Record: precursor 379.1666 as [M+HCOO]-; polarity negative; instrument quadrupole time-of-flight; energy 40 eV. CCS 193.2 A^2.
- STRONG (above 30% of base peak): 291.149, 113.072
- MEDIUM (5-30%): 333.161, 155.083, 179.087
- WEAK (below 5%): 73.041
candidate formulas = C21H22N2O2 (+0.8 ppm), C15H24F2N2O4 (-6.0 ppm), C16H28FO4P (-7.6 ppm); 39 CHNOPSFCl formulas within 10 ppm
formula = C21H22N2O2
fragments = 333.161 C21H21N2O2-; 291.149 C19H19N2O-; 113.072 C5H9N2O-
smiles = CC(=O)NCC(=O)NCC1CC2c3ccccc3C1c1ccccc12
